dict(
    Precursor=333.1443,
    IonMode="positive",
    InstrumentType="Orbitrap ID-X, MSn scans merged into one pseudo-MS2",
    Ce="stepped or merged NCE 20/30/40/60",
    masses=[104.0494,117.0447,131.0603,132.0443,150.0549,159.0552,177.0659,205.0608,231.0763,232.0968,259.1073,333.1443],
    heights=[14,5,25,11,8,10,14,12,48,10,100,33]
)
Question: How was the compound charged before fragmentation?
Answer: [M+H]+
Question: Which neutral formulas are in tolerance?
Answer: C15H22F2N2O2S (+0.1 ppm), C17H20N2O5 (-0.6 ppm), C10H26ClN4O4P (-3.0 ppm), C8H19F3N8OS (+4.7 ppm); 29 CHNOPSFCl formulas within 5 ppm
Question: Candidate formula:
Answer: C17H20N2O5
Question: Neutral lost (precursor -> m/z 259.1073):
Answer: C3H6O2
Question: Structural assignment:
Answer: CCOC(=O)C(CC)c1cc2n(c(=O)c1C#N)CCC21OCCO1
